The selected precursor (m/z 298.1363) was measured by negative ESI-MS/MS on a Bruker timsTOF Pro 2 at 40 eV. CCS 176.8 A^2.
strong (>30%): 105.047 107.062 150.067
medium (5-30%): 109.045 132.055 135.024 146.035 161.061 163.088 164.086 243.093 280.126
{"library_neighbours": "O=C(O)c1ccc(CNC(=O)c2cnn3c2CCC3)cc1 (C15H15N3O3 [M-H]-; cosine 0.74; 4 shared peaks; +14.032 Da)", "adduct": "[M-H]-", "formula": "C17H18FN3O", "smiles": "O=C(NC1(Cc2ccc(F)cc2)CC1)c1n[nH]c2c1CCC2"}
